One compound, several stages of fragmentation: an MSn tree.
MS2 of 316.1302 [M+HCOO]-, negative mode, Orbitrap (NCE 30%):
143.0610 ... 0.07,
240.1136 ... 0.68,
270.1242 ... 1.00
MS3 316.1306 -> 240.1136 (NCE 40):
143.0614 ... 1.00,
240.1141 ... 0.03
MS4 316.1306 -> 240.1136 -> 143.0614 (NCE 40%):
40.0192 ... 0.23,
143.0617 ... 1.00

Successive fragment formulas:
C16H18N3O4- -(C2H4O3)-> C14H14N3O- -(C5H7NO)-> C9H7N2-
{"formula": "C15H17N3O2", "smiles": "CC1(CNC(=O)c2cnc(-c3ccccc3)[nH]2)COC1"}
